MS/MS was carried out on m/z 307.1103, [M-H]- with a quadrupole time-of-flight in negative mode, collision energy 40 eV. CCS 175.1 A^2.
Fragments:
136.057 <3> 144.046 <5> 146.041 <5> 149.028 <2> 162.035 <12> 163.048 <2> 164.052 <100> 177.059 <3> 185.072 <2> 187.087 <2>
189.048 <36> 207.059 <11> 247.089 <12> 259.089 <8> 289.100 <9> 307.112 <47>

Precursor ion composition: C15H16FN2O4-
Formula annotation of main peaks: 289.100 C15H14FN2O3-, 247.089 C13H12FN2O2-, 207.059 C10H8FN2O2-, 189.048 C10H6FN2O-, 164.052 C9H7FNO-
m/z 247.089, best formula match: C13H12FN2O2-
Which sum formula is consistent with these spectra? C15H17FN2O4
DBE: 8
Contained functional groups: amide; lactam; alcohol; benzene ring; aryl fluoride
Output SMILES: O=C1CCc2cc(C(=O)NC3(CO)CCOC3)c(F)cc2N1
